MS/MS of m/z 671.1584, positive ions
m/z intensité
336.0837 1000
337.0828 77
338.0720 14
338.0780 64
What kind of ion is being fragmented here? [2M+H]+. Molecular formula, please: C15H17N3O2S2. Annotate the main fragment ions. 336.0837 C15H18N3O2S2+. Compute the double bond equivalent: 9. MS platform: Bruker timsTOF Pro 2. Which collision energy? 40 eV. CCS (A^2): 245.7.
